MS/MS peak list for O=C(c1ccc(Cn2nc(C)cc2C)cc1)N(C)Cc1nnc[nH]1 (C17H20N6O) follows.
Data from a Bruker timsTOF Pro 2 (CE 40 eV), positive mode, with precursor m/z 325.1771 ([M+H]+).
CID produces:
77.0396[8.3] [C6H5+],91.0551[43.2] [C7H7+],105.0342[32.5] [C7H5O+],107.0611[62.7] [C6H7N2+],111.0673[70.9] [C4H7N4+]
119.0738[20.8] [C8H9N+],132.0816[7.9] [C9H10N+],172.0856[15.1],185.1080[100.0] [C12H13N2+],186.0906[58.2]
201.1143[55.8] [C11H13N4+],213.1028[22.1] [C13H13N2O+]
CCS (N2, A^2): 173.9
